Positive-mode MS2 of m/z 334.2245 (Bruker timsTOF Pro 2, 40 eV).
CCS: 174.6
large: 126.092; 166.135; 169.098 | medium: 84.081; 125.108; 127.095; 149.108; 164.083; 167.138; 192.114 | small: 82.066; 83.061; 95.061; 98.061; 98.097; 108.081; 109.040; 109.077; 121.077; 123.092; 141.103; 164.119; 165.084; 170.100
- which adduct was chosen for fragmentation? [M+H]+
- Proposed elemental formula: C17H27N5O2
- Note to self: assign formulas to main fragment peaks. 169.098 C8H13N2O2+; 166.135 C9H16N3+; 126.092 C7H12NO+
- Is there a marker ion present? 84.081 = tetrahydropyridinium (piperidine type)
- Top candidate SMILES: CC(CN1CCCC1=O)NC(=O)N1CCC(c2cncn2C)CC1
